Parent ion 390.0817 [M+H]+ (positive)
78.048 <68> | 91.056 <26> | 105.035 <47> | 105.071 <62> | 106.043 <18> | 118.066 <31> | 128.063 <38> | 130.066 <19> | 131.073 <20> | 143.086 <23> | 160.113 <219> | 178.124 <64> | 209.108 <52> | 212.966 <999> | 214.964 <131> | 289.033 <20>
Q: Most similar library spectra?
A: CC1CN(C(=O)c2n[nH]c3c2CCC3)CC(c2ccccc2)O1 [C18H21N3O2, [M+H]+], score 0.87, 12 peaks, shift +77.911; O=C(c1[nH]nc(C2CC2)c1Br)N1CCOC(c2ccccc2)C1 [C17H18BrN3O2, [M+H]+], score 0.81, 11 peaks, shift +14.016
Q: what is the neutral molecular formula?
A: C18H20BrN3O2
Q: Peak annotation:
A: 212.966 C7H6BrN2O+, 178.124 C11H16NO+, 160.113 C11H14N+, 105.071 C8H9+, 78.048 C6H6+
Q: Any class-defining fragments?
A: 91.056 = benzyl/tropylium
Q: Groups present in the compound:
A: amide, benzene ring, morpholine, pyrazole, aryl bromide
Q: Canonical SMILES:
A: CC1CN(C(=O)c2[nH]nc(C3CC3)c2Br)CC(c2ccccc2)O1
Q: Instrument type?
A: Bruker timsTOF Pro 2
Q: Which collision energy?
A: 40 eV
Q: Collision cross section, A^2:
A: 186.0
